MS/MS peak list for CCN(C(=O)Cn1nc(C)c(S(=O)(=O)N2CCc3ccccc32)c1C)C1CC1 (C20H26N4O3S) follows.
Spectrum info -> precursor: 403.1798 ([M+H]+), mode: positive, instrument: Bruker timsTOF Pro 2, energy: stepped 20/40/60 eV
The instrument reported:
strong (>30%): 109.0770 118.0661 119.0738 221.1532 284.1067 286.1227 403.1808
medium (5-30%): 91.0552 112.0765 155.0281 173.0387 192.1137
Ion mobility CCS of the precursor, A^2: 196.5
